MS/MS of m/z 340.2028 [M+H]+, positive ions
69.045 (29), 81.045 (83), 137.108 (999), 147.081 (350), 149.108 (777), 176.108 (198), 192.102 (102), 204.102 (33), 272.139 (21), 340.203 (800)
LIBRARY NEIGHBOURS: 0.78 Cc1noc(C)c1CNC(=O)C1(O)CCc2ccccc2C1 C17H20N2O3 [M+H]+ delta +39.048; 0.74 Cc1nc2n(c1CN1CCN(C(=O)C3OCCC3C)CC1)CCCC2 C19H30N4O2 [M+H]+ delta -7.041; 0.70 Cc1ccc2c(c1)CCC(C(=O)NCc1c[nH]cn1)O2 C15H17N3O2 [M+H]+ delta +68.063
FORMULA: C20H25N3O2
FRAGMENTS: 149.108 C9H13N2+, 147.081 C10H11O+, 137.108 C8H13N2+
SMILES: COc1cccc2c1C(C(=O)NCc1cnn(CC3CCC3)c1)CC2
INSTRUMENT: Bruker timsTOF Pro 2
COLLISION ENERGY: 20 eV
CCS: 183.0
